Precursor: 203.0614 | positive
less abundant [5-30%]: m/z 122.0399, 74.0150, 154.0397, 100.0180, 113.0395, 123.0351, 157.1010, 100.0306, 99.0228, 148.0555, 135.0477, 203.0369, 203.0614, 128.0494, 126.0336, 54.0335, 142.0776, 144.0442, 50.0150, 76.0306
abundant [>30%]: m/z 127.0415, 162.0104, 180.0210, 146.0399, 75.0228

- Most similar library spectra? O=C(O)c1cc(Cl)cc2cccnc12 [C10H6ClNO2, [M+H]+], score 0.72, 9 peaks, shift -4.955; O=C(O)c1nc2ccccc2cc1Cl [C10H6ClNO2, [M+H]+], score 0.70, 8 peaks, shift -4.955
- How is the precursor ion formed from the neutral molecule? [M+H-H2O]+
- Possible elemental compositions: C11H9FN2O2 (-0.5 ppm), C8H13ClF4 (+2.3 ppm), C12H13O2P (-2.9 ppm), C13H13ClO (-3.7 ppm), C6H12F4N2S (-4.7 ppm); 7 CHNOPSFCl formulas within 5 ppm
- State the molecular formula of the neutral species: C11H9FN2O2
- Annotated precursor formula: C11H8FN2O+
- Peak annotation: 146.0399 C9H5FN+; 76.0306 C6H4+; 75.0228 C6H3+; 74.0150 C6H2+
- Putative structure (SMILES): Cc1cn(-c2ccc(F)cc2)nc1C(=O)O
- MS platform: Orbitrap ID-X, MSn scans merged into one pseudo-MS2
- Which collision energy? merged NCE 20/40/45/60
